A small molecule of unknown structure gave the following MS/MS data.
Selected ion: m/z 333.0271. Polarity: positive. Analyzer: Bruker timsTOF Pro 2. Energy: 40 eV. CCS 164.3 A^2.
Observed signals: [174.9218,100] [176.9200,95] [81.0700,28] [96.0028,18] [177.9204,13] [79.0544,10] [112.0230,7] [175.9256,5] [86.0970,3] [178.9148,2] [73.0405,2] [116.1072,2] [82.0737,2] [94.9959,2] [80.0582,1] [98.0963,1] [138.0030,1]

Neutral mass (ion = [M+H]+): 333.0271 - 1.0073 = 332.0198 Da.
Allowing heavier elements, C12H17BrN2O2S fits at +1.2 ppm (RDBE 5).
Annotated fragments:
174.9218 C5H4BrS+, loss of C7H14N2O2
112.0230 C5H6NS+, loss of C7H12BrNO2
96.0028 C5H4S+, loss of C7H14BrN2O2
86.0970 C5H12N+, loss of C7H6BrNO2S
81.0700 C6H9+, loss of C6H9BrN2O2S
79.0544 C6H7+, loss of C6H11BrN2O2S
Portions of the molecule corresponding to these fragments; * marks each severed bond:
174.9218 *Cc1ccc(Br)s1
112.0230 *NCc1ccc(*)s1
96.0028 *Cc1ccc(*)s1
86.0970 *NC(*)(C)C1CC1
These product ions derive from CC(CO)(NC(=O)NCc1ccc(Br)s1)C1CC1, molecular formula C12H17BrN2O2S.
